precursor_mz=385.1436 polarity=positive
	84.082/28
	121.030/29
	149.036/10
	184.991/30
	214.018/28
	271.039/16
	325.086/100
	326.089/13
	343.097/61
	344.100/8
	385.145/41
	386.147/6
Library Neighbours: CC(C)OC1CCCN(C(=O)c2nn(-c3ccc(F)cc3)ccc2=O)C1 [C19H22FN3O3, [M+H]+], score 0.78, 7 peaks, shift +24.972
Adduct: [M+H]+
Formula: C17H24N2O6S
Diagnostic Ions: 84.082 = tetrahydropyridinium (piperidine type)
Smiles: C1(OC(C)C)CCN(C(=O)CNS(=O)(=O)c2ccc(C(=O)O)cc2)CC1
Instrument: Bruker timsTOF Pro 2
Collision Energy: stepped 20/40/60 eV
Ccs: 197.1
